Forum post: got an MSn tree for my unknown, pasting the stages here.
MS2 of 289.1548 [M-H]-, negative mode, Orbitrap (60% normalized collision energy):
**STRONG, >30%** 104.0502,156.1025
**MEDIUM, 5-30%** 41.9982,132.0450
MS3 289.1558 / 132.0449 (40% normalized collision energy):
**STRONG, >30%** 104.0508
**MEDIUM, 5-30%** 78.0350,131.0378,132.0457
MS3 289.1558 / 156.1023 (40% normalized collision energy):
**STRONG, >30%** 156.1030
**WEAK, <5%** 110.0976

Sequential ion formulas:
C16H21N2O3-, minus C8H15NO2 gives C8H6NO-
C16H21N2O3-, minus C8H7NO gives C8H14NO2-
1. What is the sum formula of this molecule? C16H22N2O3
2. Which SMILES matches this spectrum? O=C(O)CCC1CCCN(C(=O)CCc2cccnc2)C1
